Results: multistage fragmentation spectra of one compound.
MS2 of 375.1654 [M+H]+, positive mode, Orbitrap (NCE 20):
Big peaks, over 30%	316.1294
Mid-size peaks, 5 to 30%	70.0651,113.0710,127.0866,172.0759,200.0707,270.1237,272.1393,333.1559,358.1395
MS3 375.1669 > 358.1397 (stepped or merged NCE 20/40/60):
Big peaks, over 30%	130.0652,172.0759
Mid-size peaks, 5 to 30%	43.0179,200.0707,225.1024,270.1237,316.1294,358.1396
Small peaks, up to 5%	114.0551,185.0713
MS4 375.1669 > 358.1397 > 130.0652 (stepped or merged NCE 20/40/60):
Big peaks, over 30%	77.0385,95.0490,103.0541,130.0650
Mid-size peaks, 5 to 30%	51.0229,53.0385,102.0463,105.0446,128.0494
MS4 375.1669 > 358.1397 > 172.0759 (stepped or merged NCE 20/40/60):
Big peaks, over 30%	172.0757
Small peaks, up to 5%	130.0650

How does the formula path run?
C18H23N4O5+ -(H3N)-> C18H20N3O5+ -(C9H12N2O5)-> C9H8N+
C18H23N4O5+ -(H3N)-> C18H20N3O5+ -(C7H10N2O4)-> C11H10NO+
- What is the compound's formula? C18H22N4O5
- Can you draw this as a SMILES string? CC(=O)c1cn(CC(=O)NC(CCCNC(N)=O)C(=O)O)c2ccccc12
